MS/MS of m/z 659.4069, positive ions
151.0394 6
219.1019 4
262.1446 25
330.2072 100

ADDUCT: [2M+H]+
NEUTRAL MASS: 329.1991
FORMULA: C20H27NO3
FRAGMENTS: 330.2072 C20H28NO3+, 262.1446 C15H20NO3+, 151.0394 C8H7O3+
GROUPS: amide; methoxy; benzene ring; pyrrolidine
SMILES: COc1cc(C(=O)N2CCCC2C2CC2)ccc1OC1CCCC1
INSTRUMENT: Bruker timsTOF Pro 2
COLLISION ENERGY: 40 eV
CCS: 264.5
